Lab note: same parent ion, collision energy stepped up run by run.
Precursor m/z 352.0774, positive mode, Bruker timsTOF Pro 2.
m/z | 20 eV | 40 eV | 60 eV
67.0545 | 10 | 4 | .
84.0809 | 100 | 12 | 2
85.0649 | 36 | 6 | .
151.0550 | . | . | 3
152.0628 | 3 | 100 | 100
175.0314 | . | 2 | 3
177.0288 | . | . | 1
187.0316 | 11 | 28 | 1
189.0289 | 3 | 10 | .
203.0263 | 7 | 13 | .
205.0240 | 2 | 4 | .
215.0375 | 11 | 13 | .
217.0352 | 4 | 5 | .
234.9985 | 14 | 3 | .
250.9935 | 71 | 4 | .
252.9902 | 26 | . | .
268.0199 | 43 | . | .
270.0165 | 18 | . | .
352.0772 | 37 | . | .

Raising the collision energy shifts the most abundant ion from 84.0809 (C5H10N+) to 152.0628 (C12H8+).
{"adduct": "[M+H]+", "fragments": "268.0199 C12H11ClNO2S+, 250.9935 C12H8ClO2S+, 234.9985 C12H8ClOS+, 187.0316 C12H8Cl+, 152.0628 C12H8+, 85.0649 C5H9O+, 84.0809 C5H10N+, 67.0545 C5H7+", "formula": "C17H18ClNO3S", "name": "4'-chloro-N-[(oxolan-2-yl)methyl]-[1,1'-biphenyl]-4-sulfonamide", "smiles": "O=S(=O)(NCC1CCCO1)c1ccc(-c2ccc(Cl)cc2)cc1"}
